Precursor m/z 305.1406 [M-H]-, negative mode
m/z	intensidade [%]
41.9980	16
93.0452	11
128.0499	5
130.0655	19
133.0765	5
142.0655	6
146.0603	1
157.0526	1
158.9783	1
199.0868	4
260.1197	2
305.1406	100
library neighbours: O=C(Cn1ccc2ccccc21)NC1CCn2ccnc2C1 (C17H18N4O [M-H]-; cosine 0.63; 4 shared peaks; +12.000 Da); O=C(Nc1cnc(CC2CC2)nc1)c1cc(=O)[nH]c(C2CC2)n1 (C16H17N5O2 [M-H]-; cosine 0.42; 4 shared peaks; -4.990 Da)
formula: C18H18N4O
fragments: 142.0655 C10H8N-, 130.0655 C9H8N-, 128.0499 C9H6N-, 93.0452 C5H5N2-, 41.9980 CNO-
diagnostic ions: 41.9980 = cyanate
smiles: O=C(Cc1c[nH]c2ccccc12)NC1CN(c2ccccn2)C1
instrument: Orbitrap ID-X
collision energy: stepped or merged NCE 20/45/60
